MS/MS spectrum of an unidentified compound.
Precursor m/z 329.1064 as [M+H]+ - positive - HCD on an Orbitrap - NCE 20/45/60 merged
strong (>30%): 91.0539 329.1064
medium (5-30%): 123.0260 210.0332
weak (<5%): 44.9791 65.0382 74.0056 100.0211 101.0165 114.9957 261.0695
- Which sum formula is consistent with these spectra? C16H16N4O2S
- Candidate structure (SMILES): Cc1nsc(N2CC3C(=O)N(Cc4ccccc4)C(=O)C3C2)n1
